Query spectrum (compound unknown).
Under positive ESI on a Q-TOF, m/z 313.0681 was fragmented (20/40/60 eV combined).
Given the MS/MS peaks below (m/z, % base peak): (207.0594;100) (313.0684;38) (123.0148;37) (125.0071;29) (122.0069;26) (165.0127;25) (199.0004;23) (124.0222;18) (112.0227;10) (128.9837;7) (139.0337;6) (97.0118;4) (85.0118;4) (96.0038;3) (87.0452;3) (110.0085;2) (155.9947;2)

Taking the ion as [M+H]+, the neutral mass is 313.0681 - 1.0073 = 312.0608 Da.
With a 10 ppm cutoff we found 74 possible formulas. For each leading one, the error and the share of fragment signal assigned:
C11H10F2N6OS +1.1 ppm, 89%
C13H16N2O3S2 +1.9 ppm, 99%
C8H11F3N6O2S -2.6 ppm, 90%
C9H15F2N4O2PS -4.2 ppm, 90%
Fragment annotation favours C13H16N2O3S2, with a +1.9 ppm error and RDBE of 7.
The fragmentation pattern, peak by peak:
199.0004 C7H7N2OS2+, loss of C6H10O2
165.0127 C7H5N2OS+, loss of C6H12O2S
139.0337 C6H7N2S+, loss of C7H10O3S
97.0118 C5H5S+, loss of C8H12N2O3S
85.0118 C4H5S+, loss of C9H12N2O3S
Answer: C13H16N2O3S2, CCOC(=O)C(CC)Sc1nnc(-c2sccc2C)o1
